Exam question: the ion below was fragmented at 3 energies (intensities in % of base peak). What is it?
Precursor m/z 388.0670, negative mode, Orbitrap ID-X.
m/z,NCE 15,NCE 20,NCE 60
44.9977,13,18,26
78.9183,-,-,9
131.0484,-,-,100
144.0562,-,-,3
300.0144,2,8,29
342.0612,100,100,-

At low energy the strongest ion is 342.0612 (C17H17BrN3-), but at high energy 131.0484 (C7H5N3-) outgrows it.
Question: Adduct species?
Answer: [M+HCOO]-
Question: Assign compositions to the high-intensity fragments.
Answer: 342.0612 C17H17BrN3-, 300.0144 C14H11BrN3-, 131.0484 C7H5N3-
Question: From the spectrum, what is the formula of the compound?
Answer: C17H18BrN3
Question: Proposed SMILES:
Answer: c12ccccc1nc(NCc1ccc(Br)cc1)n2C(C)C
Question: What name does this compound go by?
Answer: N-[(4-BROMOPHENYL)METHYL]-1-(PROPAN-2-YL)-1H-1,3-BENZODIAZOL-2-AMINE
